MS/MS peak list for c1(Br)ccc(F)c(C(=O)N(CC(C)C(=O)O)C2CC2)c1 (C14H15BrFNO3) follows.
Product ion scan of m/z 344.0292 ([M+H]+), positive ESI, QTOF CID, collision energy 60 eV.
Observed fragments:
94.0213 19 C6H3F+
172.9407 87 C6H3BrF+
200.9376 100
Collision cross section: 164.8
